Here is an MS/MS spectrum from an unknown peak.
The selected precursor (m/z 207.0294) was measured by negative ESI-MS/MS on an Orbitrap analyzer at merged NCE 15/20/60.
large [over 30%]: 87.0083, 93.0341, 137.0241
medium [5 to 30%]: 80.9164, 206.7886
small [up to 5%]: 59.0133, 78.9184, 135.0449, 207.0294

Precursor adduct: [M-H]-. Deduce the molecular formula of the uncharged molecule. C10H8O5. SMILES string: CC(=O)C(=O)Oc1ccccc1C(=O)O.
